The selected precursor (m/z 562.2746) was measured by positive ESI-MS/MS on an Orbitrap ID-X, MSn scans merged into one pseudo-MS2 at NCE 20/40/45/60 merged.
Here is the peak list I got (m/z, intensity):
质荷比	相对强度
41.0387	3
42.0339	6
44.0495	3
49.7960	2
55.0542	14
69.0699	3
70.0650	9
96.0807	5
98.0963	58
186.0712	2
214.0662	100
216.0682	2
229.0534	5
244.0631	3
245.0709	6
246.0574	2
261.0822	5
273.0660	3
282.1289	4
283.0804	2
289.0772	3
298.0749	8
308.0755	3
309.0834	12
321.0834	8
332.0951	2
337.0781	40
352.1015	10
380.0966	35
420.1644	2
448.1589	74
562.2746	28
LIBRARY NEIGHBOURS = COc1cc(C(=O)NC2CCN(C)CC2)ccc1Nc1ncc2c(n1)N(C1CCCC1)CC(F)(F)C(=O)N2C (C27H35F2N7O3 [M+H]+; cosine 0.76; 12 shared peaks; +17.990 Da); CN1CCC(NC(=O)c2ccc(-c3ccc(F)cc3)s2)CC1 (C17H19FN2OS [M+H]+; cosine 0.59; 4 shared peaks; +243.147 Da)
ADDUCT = [M+H]+
FORMULA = C27H34F3N7O3
FRAGMENTS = 448.1589 C21H21F3N5O3+; 380.0966 C16H13F3N5O3+; 214.0662 C13H9FNO+; 98.0963 C6H12N+; 55.0542 C4H7+
CLASS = Pyrimidodiazepines
GROUPS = amide; lactam; methoxy; tertiary amine; aniline nitrogen; benzene ring; piperidine
SMILES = COc1cc(C(=O)NC2CCN(C)CC2)c(F)cc1Nc1ncc2c(n1)N(C1CCCC1)CC(F)(F)C(=O)N2C
